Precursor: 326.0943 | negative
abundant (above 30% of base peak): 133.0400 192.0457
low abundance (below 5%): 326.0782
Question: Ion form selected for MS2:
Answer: [M-H]-
Question: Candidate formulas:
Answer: C14H19Cl2N5 (-0.5 ppm), C17H14FN3O3 (-1.0 ppm), C9H16ClF2N7O2 (-1.9 ppm), C18H18NO3P (-2.6 ppm); 31 CHNOPSFCl formulas within 5 ppm
Question: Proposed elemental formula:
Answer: C17H14FN3O3
Question: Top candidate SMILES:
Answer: O=C(CCC(=O)Nc1noc2ccccc12)Nc1ccc(F)cc1
Question: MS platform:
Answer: Orbitrap ID-X
Question: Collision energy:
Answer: NCE 15
